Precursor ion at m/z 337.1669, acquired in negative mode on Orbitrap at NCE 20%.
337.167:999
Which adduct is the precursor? [M-H]-
Neutral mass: 338.1743
Elemental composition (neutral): C19H22N4O2
